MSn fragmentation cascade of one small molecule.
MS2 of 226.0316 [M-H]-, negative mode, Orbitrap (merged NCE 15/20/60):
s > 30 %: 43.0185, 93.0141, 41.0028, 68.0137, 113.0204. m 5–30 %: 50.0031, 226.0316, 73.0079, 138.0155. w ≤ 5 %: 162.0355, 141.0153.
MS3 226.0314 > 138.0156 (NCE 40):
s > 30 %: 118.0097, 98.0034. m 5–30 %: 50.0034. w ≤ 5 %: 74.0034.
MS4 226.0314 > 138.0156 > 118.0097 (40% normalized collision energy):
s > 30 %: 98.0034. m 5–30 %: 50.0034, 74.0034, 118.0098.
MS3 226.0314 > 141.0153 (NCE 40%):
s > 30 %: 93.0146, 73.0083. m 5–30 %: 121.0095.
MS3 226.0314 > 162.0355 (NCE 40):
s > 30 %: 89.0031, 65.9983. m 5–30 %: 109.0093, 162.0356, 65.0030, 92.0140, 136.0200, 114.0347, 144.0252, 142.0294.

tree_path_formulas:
C10H6F2NO3- -(C3H4O3)-> C7H2F2N- -(FH)-> C7HFN-
C10H6F2NO3- -(C3H3NO2)-> C7H3F2O-
C10H6F2NO3- -(CHFO2)-> C9H5FNO-
Question: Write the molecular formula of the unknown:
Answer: C10H7F2NO3
Question: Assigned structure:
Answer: N1=C(c2cc(F)ccc2F)CC(C(=O)O)O1
